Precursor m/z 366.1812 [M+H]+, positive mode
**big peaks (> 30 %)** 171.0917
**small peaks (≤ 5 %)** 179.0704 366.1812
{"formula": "C21H23N3O3", "precursor_ion": "C21H24N3O3+", "smiles": "COC(=O)c1cc(CNC(C)c2ncc(-c3ccccc3)[nH]2)ccc1OC", "instrument": "Orbitrap ID-X", "collision_energy": "NCE 15%"}
